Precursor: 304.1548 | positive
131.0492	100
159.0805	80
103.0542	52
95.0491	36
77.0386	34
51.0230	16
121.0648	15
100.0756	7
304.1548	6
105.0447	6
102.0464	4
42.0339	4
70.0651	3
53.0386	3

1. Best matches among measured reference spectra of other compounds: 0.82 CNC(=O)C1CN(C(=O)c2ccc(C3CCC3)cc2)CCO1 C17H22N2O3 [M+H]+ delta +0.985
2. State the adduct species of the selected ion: [M+H]+
3. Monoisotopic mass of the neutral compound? 303.1471
4. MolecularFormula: C17H21NO4
5. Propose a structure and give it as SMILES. O=C(NC1(C(=O)O)CCOCC1)c1ccc(C2CCC2)cc1
6. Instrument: Orbitrap ID-X, MSn scans merged into one pseudo-MS2
7. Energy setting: stepped or merged NCE 15/20/40/60
